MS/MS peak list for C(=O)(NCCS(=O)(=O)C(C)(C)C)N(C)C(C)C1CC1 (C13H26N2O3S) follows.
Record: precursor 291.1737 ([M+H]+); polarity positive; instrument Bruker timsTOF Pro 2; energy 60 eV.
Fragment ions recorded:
(92.017 100)
(84.081 87)
(69.070 87)
(98.097 70)
(110.027 62)
(126.030 58)
(112.112 48)
(100.111 43)
Collision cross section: 167.7
